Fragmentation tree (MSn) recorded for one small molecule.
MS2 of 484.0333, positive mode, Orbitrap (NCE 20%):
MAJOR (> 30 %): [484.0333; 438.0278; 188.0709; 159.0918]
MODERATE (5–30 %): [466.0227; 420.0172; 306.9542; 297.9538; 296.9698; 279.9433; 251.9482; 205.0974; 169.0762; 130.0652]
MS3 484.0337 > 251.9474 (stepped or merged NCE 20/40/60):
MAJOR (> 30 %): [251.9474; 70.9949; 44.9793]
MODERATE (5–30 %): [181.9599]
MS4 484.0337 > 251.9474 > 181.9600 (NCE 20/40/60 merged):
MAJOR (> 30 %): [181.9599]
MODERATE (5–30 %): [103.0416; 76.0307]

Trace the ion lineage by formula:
C22H19BrN3O3S+ -(C12H12N2O3)-> C10H7BrNS+
{"adduct": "[M+H]+", "formula": "C22H18BrN3O3S", "class": "Carboxylic acids and derivatives", "smiles": "O=C(Cc1csc(-c2cccc(Br)c2)n1)NC(Cc1c[nH]c2ccccc12)C(=O)O"}
